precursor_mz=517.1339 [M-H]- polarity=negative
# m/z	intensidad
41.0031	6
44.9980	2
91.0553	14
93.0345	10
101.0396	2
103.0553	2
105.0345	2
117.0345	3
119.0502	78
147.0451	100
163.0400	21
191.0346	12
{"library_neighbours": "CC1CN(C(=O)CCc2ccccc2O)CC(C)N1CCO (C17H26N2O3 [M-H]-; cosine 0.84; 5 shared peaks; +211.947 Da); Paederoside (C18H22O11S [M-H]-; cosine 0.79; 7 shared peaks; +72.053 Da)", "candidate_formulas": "C25H26O12 (-2.4 ppm), C21H37Cl2O6PS (-2.7 ppm), C27H21ClF2N6O (-4.2 ppm), C12H31Cl2F2N10O2PS (-4.5 ppm); 278 CHNOPSFCl formulas within 5 ppm", "formula": "C25H26O12", "precursor_ion": "C25H25O12-", "fragments": "191.0346 C10H7O4-, 163.0400 C9H7O3-, 147.0451 C9H7O2-, 119.0502 C8H7O-, 93.0345 C6H5O-, 91.0553 C7H7-, 41.0031 C2HO-", "diagnostic_ions": "163.0400 = coumarate", "class": "Phenylpropanoids and polyketides > Cinnamic acids and derivatives", "np_class": "Terpenoids; Monoterpenoids", "groups": "ester, lactone, phenol, alcohol, glycoside, benzene ring", "name": "10-O-Coumaroyl-10-O-deacetylasperuloside", "smiles": "O=C(C=Cc1ccc(O)cc1)OCC1=CC2OC(=O)C3=COC(OC4OC(CO)C(O)C(O)C4O)C1C32", "reported_from": "Daphniphyllum himalense, Daphniphyllum himalaense, among others", "instrument": "Orbitrap ID-X, MSn scans merged into one pseudo-MS2", "collision_energy": "stepped or merged NCE 20/30/40/60"}
